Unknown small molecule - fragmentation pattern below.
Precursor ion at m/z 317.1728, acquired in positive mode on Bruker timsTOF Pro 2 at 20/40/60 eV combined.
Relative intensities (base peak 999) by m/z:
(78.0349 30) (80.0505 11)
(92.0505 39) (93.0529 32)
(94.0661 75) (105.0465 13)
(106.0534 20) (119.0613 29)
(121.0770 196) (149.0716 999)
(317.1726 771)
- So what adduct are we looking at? [M+H]+
- Calc. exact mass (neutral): 316.1648
- Which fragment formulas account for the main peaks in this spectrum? 149.0716 C8H9N2O+; 121.0770 C7H9N2+; 92.0505 C6H6N+
- Determine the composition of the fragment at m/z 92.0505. C6H6N+
- Which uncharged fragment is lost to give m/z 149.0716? C7H12N4O
- Predicted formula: C15H20N6O2
- Any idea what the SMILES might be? [nH]1ncnc1C1CCC(CNC(=O)c2cnccc2N(C)C)O1
